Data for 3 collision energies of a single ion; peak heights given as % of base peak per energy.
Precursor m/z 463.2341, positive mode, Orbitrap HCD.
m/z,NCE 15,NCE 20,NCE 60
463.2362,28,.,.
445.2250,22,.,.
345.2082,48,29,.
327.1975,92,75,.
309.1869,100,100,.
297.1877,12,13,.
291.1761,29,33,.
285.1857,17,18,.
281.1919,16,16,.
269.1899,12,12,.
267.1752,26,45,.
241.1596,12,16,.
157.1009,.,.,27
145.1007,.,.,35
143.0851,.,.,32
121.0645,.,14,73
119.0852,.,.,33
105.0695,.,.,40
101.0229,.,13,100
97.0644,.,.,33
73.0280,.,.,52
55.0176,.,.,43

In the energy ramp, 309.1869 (C21H25O2+) starts as the base peak and 101.0229 (C4H5O3+) ends as it.
adduct: [M+H]+
fragments: 445.2250 C25H33O7+; 345.2082 C21H29O4+; 327.1975 C21H27O3+; 309.1869 C21H25O2+; 297.1877 C20H25O2+; 291.1761 C21H23O+; 285.1857 C19H25O2+; 281.1919 C20H25O+
formula: C25H34O8
class: Steroids and steroid derivatives / Pregnane steroids
name: hydrocortisone hemisuccinate
smiles: CC12CCC(=O)C=C1CCC1C2C(O)CC2(C)C1CCC2(O)C(=O)COC(=O)CCC(=O)O
